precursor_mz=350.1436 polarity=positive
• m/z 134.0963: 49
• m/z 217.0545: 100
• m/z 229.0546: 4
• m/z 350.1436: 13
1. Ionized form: [M+H]+
2. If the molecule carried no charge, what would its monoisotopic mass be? 349.1361
3. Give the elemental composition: C19H19N5S
4. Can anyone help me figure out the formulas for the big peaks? 229.0546 C11H9N4S+; 217.0545 C10H9N4S+; 134.0963 C9H12N+
5. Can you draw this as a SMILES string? Cc1ccc(NCc2nnc(SCC#N)n2-c2ccccc2)c(C)c1
6. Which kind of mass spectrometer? Orbitrap ID-X
7. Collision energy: 20% (normalized)
